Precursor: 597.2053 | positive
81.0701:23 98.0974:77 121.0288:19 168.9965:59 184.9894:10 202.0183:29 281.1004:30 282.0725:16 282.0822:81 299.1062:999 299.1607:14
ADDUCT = [2M+H]+
FORMULA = C13H18N2O4S
FRAGMENTS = 299.1062 C13H19N2O4S+, 168.9965 C7H5O3S+, 98.0974 C6H12N+
RDBE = 6
SMILES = NC1CCCCC1NS(=O)(=O)c1ccc2c(c1)OCO2
NAME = N-[(1R,2R)-2-aminocyclohexyl]-1,3-dioxaindane-5-sulfonamide
INSTRUMENT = Bruker timsTOF Pro 2
COLLISION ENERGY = 40 eV
CCS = 238.1
